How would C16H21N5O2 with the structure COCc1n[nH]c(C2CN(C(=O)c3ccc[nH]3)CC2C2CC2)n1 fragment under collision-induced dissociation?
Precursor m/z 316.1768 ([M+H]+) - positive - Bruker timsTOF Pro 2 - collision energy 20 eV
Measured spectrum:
small peaks (≤ 5 %): 163.124 [C10H15N2+], 191.130 [C10H15N4+], 284.150 [C15H18N5O+]
mid-size peaks (5–30 %): 217.109 [C11H13N4O+], 316.177 [C16H22N5O2+]
big peaks (> 30 %): 223.156 [C11H19N4O+], 249.135 [C12H17N4O2+]
CCS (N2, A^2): 175.8
